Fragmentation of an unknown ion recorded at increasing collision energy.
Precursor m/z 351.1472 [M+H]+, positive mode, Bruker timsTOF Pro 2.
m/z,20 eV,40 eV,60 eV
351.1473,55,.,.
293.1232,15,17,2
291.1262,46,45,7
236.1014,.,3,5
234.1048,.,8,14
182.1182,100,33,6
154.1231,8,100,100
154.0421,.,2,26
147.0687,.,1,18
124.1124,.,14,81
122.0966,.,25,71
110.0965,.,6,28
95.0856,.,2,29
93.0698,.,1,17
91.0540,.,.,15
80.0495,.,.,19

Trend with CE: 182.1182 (C10H16NO2+) dominant early, 154.1231 (C9H16NO+) dominant late.
1. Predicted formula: C18H23ClN2O3
2. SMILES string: COC(=O)C1C2CCCC2CN1CC(=O)Nc1ccc(Cl)cc1C
